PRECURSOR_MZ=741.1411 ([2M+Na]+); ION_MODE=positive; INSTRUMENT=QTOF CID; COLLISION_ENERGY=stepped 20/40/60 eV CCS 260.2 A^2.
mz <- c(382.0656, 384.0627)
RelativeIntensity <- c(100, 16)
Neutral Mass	359.0762
Formula	C17H17N3O2S2
Precursor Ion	C34H34N6NaO4S4+
Fragments	382.0656 C17H17N3NaO2S2+
